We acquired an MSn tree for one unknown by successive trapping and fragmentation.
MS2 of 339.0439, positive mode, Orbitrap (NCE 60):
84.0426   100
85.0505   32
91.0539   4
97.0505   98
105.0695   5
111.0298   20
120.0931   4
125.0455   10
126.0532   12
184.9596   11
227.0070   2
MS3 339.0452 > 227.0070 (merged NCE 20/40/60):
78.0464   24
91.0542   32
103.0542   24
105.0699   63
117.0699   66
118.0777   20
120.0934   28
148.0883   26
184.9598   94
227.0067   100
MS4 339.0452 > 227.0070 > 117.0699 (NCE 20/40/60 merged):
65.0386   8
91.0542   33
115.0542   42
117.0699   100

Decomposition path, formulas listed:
C13H16BrN4O2+ -(C3H4N4O)-> C10H12BrO+ -(CH3BrO)-> C9H9+
Name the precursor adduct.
[M+H]+
Anyone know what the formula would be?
C13H15BrN4O2
Which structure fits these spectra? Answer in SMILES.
CC(C)c1ccc(OCC(=O)Nc2ncn[nH]2)c(Br)c1
